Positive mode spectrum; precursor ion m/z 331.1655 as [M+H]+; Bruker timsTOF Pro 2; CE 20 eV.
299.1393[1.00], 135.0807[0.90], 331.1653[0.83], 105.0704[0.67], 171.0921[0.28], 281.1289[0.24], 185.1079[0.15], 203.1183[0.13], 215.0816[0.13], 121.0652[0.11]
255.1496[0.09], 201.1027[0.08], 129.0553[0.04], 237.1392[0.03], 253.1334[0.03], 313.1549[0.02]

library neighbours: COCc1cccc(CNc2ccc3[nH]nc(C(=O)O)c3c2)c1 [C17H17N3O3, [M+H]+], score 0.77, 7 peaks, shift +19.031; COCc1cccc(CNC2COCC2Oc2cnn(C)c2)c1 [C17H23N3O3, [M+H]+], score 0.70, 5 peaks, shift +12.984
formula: C18H22N2O4
groups: carboxylic acid; methoxy; benzene ring; pyrazole
smiles: COCc1cccc(Cn2cc(C3OCCCC3C(=O)O)cn2)c1
name: (2R,3R)-2-(1-{[3-(methoxymethyl)phenyl]methyl}-1H-pyrazol-4-yl)oxane-3-carboxylic acid
